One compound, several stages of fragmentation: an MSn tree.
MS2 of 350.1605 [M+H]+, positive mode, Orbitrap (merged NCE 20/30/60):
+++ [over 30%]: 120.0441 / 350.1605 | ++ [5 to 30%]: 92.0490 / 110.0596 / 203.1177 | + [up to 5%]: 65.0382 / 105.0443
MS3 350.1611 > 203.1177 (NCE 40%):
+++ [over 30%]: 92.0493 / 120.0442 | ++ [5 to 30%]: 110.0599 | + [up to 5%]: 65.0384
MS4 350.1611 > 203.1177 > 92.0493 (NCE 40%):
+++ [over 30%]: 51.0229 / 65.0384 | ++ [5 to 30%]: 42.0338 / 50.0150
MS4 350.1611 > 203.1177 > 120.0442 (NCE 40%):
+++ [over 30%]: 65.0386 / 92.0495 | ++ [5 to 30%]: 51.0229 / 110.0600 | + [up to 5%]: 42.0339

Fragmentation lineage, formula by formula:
C19H20N5O2+ -(C7H5N3O)-> C12H15N2O+ -(C6H9NO)-> C6H6N+
C19H20N5O2+ -(C7H5N3O)-> C12H15N2O+ -(C5H9N)-> C7H6NO+
Question: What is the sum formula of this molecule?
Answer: C19H19N5O2
Question: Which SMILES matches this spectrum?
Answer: Cc1ccc(C(=O)N2CCCCC2c2nc(-c3cccnc3)no2)cn1
